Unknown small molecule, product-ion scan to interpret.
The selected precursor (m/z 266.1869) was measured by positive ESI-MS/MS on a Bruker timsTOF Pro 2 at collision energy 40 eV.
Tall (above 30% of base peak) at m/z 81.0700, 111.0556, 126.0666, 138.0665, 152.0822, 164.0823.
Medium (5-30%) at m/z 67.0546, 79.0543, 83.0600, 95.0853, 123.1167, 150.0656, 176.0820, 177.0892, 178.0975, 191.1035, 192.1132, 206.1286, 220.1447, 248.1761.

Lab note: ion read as [M+H]+, so M = 266.1869 - 1.0073 = 265.1796 Da.
Against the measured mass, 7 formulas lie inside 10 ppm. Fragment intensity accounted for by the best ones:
C14H23N3O2 +2.2 ppm, 98%
C12H28NO3P -4.0 ppm, 68%
C9H24ClN7 +5.5 ppm, 54%
C7H20FN9O +8.1 ppm, 44%
C12H28NO3P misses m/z 83.0600; C14H23N3O2 gets it as C4H7N2+.
C14H23N3O2 (+2.2 ppm, RDBE 5) gives the best fit to the product ions.
Main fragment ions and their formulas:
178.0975 C9H12N3O+, loss of C5H12O
164.0823 C8H10N3O+, loss of C6H14O
152.0822 C7H10N3O+, loss of C7H14O
138.0665 C6H8N3O+, loss of C8H16O
126.0666 C5H8N3O+, loss of C9H16O
111.0556 C5H7N2O+, loss of C9H17NO
81.0700 C6H9+, loss of C8H15N3O2
Putative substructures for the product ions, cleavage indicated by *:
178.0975 *CCCN(C*)c1nccn(C)c1=O
126.0666 *N(*)c1nccn(C)c1=O
111.0556 *c1nccn(C)c1=O
Output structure CC(C)C1(CO)CCCN(c2nccn(C)c2=O)C1, formula C14H23N3O2.
Why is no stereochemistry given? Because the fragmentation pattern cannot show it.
